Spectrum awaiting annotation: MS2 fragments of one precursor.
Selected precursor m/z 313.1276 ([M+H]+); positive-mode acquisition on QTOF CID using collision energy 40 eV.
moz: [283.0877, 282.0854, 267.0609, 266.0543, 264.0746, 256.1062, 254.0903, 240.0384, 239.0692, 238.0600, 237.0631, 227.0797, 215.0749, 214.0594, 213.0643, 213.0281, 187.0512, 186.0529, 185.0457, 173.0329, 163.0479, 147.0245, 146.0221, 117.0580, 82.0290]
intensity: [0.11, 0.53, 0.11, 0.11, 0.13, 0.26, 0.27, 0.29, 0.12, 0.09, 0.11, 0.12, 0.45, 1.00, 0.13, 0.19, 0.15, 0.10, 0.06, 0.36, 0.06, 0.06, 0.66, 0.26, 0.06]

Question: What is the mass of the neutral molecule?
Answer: 312.1198
Question: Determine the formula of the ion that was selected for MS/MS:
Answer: C14H16F3N4O+
Question: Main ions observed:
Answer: 282.0854 C13H11F3N3O+, 254.0903 C12H11F3N3+, 240.0384 C10H5F3N3O+, 214.0594 C9H7F3N3+, 146.0221 C6H3F3N+
Question: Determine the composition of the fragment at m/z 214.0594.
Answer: C9H7F3N3+
Question: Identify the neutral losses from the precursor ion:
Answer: CH5N (methylamine) to 282.0854
Question: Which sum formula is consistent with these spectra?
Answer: C14H15F3N4O
Question: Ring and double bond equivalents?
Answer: 8
Question: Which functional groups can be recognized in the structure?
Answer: amide, pyridine, pyrazole, trifluoromethyl
Question: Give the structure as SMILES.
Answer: CNC(=O)c1cnn(-c2ccc(C(F)(F)F)cn2)c1C(C)C
